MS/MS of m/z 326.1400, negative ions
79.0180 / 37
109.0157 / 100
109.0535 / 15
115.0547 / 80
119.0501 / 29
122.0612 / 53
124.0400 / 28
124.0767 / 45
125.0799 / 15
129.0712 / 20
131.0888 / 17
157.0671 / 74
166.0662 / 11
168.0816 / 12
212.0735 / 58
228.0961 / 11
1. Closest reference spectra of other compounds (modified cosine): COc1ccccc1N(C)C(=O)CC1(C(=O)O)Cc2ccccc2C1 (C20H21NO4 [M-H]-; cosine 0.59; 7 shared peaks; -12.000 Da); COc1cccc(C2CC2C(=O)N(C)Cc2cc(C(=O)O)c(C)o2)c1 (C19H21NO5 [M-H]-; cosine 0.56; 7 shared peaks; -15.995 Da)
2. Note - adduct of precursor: [M-H]-
3. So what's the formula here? C19H21NO4
4. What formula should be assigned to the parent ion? C19H20NO4-
5. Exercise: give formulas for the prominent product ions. 157.0671 C11H9O-; 122.0612 C7H8NO-; 115.0547 C9H7-
6. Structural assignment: Cc1ccccc1C1CC1C(=O)N(C)Cc1cc(C(=O)O)c(C)o1
7. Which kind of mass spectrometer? Bruker timsTOF Pro 2
8. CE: 60 eV
9. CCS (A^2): 196.0
